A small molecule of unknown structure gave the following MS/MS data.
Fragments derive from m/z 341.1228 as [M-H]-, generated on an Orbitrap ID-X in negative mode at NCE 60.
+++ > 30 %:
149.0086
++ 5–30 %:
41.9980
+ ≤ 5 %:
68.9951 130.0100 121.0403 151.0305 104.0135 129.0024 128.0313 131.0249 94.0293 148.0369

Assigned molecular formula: C15H17F3N4O2
Moieties: amide; nitrile; trifluoromethyl
Annotation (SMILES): CC(C(=O)NC1(C#N)CCCCC1)n1nc(C(F)(F)F)ccc1=O
Record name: N-(1-cyanocyclohexyl)-2-[6-oxo-3-(trifluoromethyl)-1,6-dihydropyridazin-1-yl]propanamide
